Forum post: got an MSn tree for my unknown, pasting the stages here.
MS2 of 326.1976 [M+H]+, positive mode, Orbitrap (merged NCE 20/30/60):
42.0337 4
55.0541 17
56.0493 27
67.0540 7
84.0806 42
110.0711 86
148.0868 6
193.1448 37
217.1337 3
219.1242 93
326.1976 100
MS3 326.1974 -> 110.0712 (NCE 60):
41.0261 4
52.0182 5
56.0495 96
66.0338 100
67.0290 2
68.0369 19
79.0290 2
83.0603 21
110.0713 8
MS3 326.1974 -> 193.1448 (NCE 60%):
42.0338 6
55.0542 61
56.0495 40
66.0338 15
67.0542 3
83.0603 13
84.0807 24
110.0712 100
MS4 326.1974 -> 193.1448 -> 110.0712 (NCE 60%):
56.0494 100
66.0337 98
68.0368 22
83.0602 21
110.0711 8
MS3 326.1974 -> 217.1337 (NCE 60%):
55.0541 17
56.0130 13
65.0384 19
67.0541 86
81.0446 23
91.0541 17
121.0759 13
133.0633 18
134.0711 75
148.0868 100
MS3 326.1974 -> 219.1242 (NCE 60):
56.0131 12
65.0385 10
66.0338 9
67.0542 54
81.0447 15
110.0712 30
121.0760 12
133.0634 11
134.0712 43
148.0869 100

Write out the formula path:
C18H24N5O+ -(C13H16N2O)-> C5H8N3+
C18H24N5O+ -(C8H7NO)-> C10H17N4+ -(C5H9N)-> C5H8N3+
C18H24N5O+ -(C5H7N3)-> C13H17N2O+
C18H24N5O+ -(C7H9N)-> C11H15N4O+
{"formula": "C18H23N5O", "smiles": "Cc1ccccc1NC(=O)N1CCC(N(C)c2ccncn2)CC1"}
